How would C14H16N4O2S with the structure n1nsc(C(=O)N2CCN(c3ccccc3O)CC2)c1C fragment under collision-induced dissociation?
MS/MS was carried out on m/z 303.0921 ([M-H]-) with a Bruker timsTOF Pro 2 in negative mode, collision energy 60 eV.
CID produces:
strong [>30%]: 70.997
medium [5-30%]: 93.036 [C6H5O-] 107.037 108.047 [C6H6NO-]
weak [<5%]: 120.046 [C7H6NO-]
CCS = 170.5
